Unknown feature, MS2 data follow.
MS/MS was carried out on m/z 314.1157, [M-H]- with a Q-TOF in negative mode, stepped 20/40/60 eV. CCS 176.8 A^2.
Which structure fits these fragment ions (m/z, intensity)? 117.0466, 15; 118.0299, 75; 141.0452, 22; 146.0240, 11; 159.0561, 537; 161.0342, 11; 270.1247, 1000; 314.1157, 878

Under [M-H]-, neutral M equals 314.1157 + 1.0073 = 315.1230 Da.
We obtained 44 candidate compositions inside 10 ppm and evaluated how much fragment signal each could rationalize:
C9H17N9O2S +1.2 ppm, 100%
C16H17N3O4 +3.4 ppm, 100%
C10H18N7O3P +6.7 ppm, 100%
Coverage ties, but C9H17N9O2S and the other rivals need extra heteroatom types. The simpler C16H17N3O4 is right (+3.4 ppm; RDBE 10).
Interpretation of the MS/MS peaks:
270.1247 C15H16N3O2-, loss of carbon dioxide (CO2)
159.0561 C9H7N2O-, loss of C7H9NO3
118.0299 C7H4NO-, loss of C9H12N2O3
Bond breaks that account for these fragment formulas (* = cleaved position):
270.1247 *C1CCCN(C(=O)c2ccccc2-c2nc(C)no2)C1
159.0561 *c1ccccc1-c1nc(C)no1
Confirmed: c1(-c2nc(C)no2)ccccc1C(=O)N1CCCC(C(=O)O)C1 (C16H17N3O4).
